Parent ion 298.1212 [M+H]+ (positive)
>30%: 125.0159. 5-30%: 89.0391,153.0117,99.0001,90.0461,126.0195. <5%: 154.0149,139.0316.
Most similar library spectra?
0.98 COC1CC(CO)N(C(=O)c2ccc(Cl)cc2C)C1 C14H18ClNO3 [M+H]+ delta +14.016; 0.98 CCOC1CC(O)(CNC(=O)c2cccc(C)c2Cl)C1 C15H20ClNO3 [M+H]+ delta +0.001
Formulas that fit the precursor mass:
C15H20ClNO3 (+2.5 ppm), C13H22ClF2NS (+3.3 ppm), C13H17ClFN5 (-5.8 ppm), C9H21ClN5O2P (+6.0 ppm), C11H24NO4PS (-8.2 ppm); 32 CHNOPSFCl formulas within 10 ppm
Which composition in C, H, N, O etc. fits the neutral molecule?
C15H20ClNO3
SMILES:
COCC(NC(=O)c1ccc(Cl)cc1C)C1CCCO1
Instrument:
Bruker timsTOF Pro 2
Energy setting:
60 eV
Collision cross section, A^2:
167.3
